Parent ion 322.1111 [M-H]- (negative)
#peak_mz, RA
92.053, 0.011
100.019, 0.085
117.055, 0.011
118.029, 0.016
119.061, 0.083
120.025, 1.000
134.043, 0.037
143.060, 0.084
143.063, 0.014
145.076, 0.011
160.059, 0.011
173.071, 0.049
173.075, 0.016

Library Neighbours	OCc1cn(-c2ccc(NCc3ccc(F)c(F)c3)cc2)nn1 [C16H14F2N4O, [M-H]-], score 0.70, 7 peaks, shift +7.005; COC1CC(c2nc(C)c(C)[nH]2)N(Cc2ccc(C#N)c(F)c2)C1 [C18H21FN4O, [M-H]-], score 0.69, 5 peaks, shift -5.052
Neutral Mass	323.1182
Formula	C17H14FN5O
Precursor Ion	C17H13FN5O-
Rdbe	13
Smiles	N#Cc1ccc(F)cc1CNc1ccc(-n2cc(CO)nn2)cc1
Instrument	Bruker timsTOF Pro 2
Collision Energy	40 eV
Ccs	181.1
